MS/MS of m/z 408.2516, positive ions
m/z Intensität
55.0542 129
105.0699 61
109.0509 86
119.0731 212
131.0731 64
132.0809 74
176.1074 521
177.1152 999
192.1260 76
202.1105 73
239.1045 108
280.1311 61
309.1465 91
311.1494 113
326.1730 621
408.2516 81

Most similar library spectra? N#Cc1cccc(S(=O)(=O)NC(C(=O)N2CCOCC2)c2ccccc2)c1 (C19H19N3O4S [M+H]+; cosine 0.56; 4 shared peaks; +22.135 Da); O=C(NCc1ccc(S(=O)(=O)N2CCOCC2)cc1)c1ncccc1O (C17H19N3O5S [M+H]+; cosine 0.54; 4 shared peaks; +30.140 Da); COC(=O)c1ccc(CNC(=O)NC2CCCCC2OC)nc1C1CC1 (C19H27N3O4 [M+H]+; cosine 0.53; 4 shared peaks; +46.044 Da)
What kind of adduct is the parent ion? [M+H]+
Neutral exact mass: 407.2434
Elemental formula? C22H29N7O
Compound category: Organoheterocyclic compounds > Oxazinanes > Morpholines
Any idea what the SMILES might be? Cc1cc(N2CCOCC2)ccc1Nc1nc(NC2CCCCC2)c2[nH]cnc2n1
MS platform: Orbitrap ID-X
CE: NCE 60
